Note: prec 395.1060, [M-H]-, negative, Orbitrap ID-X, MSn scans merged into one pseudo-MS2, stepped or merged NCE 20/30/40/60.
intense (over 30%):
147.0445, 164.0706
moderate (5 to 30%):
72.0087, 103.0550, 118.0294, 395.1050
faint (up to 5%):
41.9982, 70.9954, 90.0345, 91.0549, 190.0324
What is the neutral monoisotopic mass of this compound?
396.1144
Report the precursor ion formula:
C21H19N2O4S-
Fragment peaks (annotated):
190.0324 C10H8NOS-, 164.0706 C9H10NO2-, 147.0445 C9H7O2-, 103.0550 C8H7-, 91.0549 C7H7-, 72.0087 C2H2NO2-
Interpret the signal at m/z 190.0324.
C10H8NOS-
Which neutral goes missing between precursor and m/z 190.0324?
C11H11NO3
Neutral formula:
C21H20N2O4S
In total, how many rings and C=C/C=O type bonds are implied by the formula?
13
Structural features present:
carboxylic acid; amide; methoxy; benzene ring; thiazole
Deduced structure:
COc1ccccc1-c1nc(CC(=O)NC(Cc2ccccc2)C(=O)O)cs1
